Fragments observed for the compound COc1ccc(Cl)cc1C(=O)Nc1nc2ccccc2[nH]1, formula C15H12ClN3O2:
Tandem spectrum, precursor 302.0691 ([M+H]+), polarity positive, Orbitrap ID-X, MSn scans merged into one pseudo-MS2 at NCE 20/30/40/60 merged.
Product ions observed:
strong (>30%): 302.0693 169.0051 125.9865
medium (5-30%): 171.9922 139.0056 129.0100 97.9917 81.0334 75.0228 63.0228
weak (<5%): 153.9815 113.0151 95.0489 77.0384
